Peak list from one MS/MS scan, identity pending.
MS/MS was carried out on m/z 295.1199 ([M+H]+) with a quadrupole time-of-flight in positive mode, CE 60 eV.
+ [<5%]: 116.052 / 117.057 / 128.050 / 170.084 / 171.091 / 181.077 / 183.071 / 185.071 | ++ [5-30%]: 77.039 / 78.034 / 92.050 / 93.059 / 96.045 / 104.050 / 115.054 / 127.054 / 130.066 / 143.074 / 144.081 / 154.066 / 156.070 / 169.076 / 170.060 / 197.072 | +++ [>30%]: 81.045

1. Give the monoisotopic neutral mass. 294.1117
2. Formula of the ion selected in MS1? C16H15N4O2+
3. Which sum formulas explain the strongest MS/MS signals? 154.066 C11H8N+, 81.045 C4H5N2+, 78.034 C5H4N+
4. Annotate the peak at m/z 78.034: C5H4N+
5. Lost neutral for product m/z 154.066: C5H7N3O2
6. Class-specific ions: 77.039 = phenyl
7. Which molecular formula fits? C16H14N4O2
8. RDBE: 12
9. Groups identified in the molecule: amide, benzene ring, pyridine, pyrazole
10. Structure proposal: O=C(Cn1cccn1)Nc1cccc(Oc2ccccn2)c1
11. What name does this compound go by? 2-(1H-pyrazol-1-yl)-N-[3-(pyridin-2-yloxy)phenyl]acetamide
